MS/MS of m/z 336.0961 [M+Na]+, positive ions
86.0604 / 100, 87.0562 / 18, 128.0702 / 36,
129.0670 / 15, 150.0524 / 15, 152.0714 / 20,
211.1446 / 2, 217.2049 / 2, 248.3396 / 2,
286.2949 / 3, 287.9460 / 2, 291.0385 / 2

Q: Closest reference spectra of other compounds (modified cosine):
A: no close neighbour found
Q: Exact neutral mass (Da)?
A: 313.1063
Q: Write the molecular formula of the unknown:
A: C16H15N3O4
Q: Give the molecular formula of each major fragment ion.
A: 150.0524 C6H9NNaO2+, 128.0702 C6H10NO2+, 86.0604 C4H8NO+
Q: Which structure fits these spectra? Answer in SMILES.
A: CC(=O)N1CC(O)CC1c1nc(-c2cc3ccccc3o2)no1
Q: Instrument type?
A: Bruker timsTOF Pro 2
Q: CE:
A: 40 eV
Q: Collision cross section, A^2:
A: 237.4
